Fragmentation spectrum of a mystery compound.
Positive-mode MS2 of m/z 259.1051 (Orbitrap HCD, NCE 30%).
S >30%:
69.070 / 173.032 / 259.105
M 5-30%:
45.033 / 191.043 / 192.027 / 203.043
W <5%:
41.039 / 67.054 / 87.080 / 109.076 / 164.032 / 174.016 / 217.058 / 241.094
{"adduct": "[M+H]+", "formula": "C12H13F3N2O", "name": "(S)-4-Isopropyl-2-(4-(trifluoromethyl)pyridin-2-yl)-4,5-dihydrooxazole", "smiles": "CC(C)C1COC(c2cc(C(F)(F)F)ccn2)=N1"}
